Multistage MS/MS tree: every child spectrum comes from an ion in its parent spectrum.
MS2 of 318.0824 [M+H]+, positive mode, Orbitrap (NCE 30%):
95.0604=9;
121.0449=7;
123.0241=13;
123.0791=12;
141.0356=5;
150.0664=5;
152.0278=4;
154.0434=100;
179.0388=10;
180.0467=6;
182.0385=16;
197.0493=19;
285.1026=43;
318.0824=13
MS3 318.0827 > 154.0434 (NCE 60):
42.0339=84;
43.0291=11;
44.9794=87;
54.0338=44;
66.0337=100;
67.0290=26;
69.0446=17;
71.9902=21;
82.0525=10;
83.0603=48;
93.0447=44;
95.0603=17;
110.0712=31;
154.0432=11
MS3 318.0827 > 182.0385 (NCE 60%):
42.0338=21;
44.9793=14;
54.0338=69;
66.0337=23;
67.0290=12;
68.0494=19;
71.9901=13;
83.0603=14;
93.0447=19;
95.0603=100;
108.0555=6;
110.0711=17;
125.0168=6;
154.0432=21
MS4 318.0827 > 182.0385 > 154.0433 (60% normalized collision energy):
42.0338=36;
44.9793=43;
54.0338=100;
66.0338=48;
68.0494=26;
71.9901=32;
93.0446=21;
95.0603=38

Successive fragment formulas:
C14H13FN5OS+ -(C8H5FN2O)-> C6H8N3S+
{"formula": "C14H12FN5OS", "smiles": "Cc1cc(N)nc(SCc2nnc(-c3ccc(F)cc3)o2)n1"}
